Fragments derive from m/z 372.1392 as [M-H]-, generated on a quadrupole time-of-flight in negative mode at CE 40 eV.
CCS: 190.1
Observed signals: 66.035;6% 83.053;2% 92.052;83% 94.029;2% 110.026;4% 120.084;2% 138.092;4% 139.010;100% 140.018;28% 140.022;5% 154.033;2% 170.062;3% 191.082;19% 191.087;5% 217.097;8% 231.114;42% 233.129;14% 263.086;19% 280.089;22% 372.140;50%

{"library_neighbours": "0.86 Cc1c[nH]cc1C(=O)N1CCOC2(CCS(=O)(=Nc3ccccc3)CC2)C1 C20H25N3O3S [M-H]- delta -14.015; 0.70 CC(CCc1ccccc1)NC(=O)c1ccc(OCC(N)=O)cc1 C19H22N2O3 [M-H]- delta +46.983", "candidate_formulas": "C12H29ClN5O2PS (-0.9 ppm), C19H23N3O3S (+1.2 ppm), C21H24ClNO3 (+5.4 ppm), C15H27Cl2F2N3O (-9.2 ppm); 87 CHNOPSFCl formulas within 10 ppm", "formula": "C19H23N3O3S", "fragments": "263.086 C13H15N2O2S-, 233.129 C13H17N2O2-, 231.114 C13H15N2O2-, 217.097 C12H13N2O2-, 191.082 C10H11N2O2-, 140.018 C6H6NOS-, 139.010 C6H5NOS-, 92.052 C6H6N-", "smiles": "O=S1(=Nc2ccccc2)CCC2(CC1)CN(C(=O)c1cc[nH]c1)CCO2"}
